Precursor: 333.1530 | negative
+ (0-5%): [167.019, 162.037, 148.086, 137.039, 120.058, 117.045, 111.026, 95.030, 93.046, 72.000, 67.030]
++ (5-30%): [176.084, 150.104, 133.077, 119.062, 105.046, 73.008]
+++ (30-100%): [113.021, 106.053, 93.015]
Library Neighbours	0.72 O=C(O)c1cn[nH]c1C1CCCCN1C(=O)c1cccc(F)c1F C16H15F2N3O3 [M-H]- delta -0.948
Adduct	[M-H]-
Candidate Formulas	C17H20F2N4O (-0.7 ppm), C14H27ClN4OS (+2.6 ppm), C10H23N8O3P (-8.4 ppm), C14H24ClFN4O2 (+9.3 ppm); 40 CHNOPSFCl formulas within 10 ppm
Formula	C17H20F2N4O
Precursor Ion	C17H19F2N4O-
Smiles	CC(NC(=O)N1CCCCC1c1cn[nH]c1)c1cccc(F)c1F
Instrument	Bruker timsTOF Pro 2
Collision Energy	60 eV
Ccs	176.9
